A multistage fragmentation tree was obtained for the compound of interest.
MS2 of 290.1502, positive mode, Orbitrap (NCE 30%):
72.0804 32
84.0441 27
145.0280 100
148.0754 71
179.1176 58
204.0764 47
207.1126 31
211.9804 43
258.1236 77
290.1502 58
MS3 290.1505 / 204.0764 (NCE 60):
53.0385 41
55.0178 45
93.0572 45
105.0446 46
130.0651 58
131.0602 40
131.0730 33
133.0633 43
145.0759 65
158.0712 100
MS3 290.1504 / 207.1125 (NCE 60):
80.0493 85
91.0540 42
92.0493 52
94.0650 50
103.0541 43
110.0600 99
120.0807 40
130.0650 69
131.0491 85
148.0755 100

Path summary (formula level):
C15H20N3O3+, minus C5H10O gives C10H10N3O2+
C15H20N3O3+, minus C4H5NO gives C11H15N2O2+
Question: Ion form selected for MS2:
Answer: [M+H]+
Question: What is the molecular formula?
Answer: C15H19N3O3
Question: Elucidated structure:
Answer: CN(C(=O)C1CCC(=O)N1)C1CCOC1c1cccnc1
